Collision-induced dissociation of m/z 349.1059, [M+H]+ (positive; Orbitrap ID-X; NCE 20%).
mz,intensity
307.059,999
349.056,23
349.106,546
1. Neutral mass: 348.0989
2. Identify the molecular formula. C16H17ClN4O3
3. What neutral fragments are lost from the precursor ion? C3H6 (propene) to 307.059
4. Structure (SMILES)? CC(C)n1c(Oc2ccccc2Cl)nc2c1c(=O)n(C)c(=O)n2C
5. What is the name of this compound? 8-(2-chlorophenoxy)-7-isopropyl-1,3-dimethyl-3,7-dihydro-1H-purine-2,6-dione
